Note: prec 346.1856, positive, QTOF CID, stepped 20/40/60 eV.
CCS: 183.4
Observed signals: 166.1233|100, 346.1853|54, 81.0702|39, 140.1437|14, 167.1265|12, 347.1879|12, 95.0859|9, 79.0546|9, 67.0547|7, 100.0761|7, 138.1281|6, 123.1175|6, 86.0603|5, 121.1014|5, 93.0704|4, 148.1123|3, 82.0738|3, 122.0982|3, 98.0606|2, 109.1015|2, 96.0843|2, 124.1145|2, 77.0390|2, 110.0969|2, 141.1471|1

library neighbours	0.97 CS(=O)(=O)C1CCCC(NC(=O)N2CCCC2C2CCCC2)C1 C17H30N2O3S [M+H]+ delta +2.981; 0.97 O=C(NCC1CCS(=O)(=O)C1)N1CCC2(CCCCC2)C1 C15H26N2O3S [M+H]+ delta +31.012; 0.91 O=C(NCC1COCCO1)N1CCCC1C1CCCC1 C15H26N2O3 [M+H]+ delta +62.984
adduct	[M+H]+
formula	C15H22F3N5O
smiles	CC(NC(=O)N1CCC(C2CCCC2)C1)c1nnc(C(F)(F)F)[nH]1
